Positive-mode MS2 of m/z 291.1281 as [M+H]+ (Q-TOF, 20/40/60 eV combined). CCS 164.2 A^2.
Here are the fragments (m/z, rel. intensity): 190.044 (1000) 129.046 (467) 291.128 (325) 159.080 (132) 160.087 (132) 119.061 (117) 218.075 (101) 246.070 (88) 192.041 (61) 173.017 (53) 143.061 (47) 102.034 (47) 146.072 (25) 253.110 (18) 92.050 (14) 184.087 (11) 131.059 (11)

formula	C14H18N4OS
name	2-{[(4-aminoquinazolin-2-yl)methyl]sulfanyl}-N,N-dimethylpropanamide
smiles	CC(SCc1nc(N)c2ccccc2n1)C(=O)N(C)C
